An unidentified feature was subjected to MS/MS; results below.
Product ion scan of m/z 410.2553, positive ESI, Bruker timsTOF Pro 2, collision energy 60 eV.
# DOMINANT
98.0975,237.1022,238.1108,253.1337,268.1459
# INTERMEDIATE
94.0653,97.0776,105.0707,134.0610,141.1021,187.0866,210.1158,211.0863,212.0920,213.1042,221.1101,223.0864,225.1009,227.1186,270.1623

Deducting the [M+H]+ adduct from the precursor gives 410.2553 - 1.0073 = 409.2480 Da.
Tolerance 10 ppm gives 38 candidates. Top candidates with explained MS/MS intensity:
C23H31N5O2 +0.6 ppm, 98%
C22H35NO6 +3.9 ppm, 81%
C18H29F2N9 -8.2 ppm, 85%
C20H32F5N3 -8.8 ppm, 85%
m/z 221.1101 unexplained by C18H29F2N9; explained by C23H31N5O2 as C15H13N2+.
C23H31N5O2 was retained as the molecular formula: +0.6 ppm, RDBE 11, best fragment agreement.
Which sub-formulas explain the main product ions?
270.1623 C16H20N3O+, loss of C7H12N2O
268.1459 C16H18N3O+, loss of C7H14N2O
253.1337 C16H17N2O+, loss of C7H15N3O
237.1022 C15H13N2O+, loss of C8H19N3O
227.1186 C14H15N2O+, loss of C9H17N3O
223.0864 C14H11N2O+, loss of C9H21N3O
210.1158 C14H14N2+, loss of C9H18N3O2
141.1021 C7H13N2O+, loss of C16H19N3O
98.0975 C6H12N+, loss of C17H20N4O2
Observed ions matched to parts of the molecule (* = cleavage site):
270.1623 *N1CCC(c2nccc(-c3ccccc3OC)n2)CC1
268.1459 *N1CCC(c2nccc(-c3ccccc3OC)n2)CC1
253.1337 *CCC(CC*)c1nccc(-c2ccccc2OC)n1
141.1021 *C(=O)NC1CCCCNC1
Best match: COc1ccccc1-c1ccnc(C2CCN(C(=O)NC3CCCCNC3)CC2)n1 [C23H31N5O2]
